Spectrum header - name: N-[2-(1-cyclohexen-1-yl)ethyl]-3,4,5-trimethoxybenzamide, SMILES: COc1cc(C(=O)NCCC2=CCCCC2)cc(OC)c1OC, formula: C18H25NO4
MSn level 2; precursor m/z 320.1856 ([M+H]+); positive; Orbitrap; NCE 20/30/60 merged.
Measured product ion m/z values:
strong (>30%): 195.065
medium (5-30%): 67.054 139.075 152.046 154.062 169.086 212.092 320.185
weak (<5%): 79.054 81.070 109.064 109.101 122.036 124.051 138.067 167.070
